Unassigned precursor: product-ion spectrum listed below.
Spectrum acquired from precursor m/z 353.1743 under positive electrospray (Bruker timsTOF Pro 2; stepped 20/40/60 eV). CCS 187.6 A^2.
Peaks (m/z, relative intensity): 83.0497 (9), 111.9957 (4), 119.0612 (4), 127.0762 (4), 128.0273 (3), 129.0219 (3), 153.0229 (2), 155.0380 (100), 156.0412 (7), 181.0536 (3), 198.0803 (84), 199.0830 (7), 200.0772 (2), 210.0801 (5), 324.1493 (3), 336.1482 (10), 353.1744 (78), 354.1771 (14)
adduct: [M+H]+
neutral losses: H3N (ammonia) to 336.1482
formula: C17H25ClN4O2
groups: amide, primary amine, aniline nitrogen, pyridine, piperazine, aryl chloride
smiles: NCC(C(=O)N1CCN(c2ncccc2Cl)CC1)C1CCOCC1
